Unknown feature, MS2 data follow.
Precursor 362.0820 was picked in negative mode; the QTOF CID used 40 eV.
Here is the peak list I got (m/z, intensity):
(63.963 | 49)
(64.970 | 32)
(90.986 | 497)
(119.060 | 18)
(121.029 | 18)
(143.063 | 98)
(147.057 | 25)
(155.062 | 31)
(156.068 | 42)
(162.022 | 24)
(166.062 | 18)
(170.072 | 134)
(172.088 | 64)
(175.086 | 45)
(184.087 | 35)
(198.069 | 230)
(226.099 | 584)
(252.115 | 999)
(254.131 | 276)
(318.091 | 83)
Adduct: [M-H]-
Formula: C16H17N3O5S
Smiles: O=C(O)c1ccn(-c2cccc(CNC(=O)C3CCS(=O)(=O)C3)c2)n1
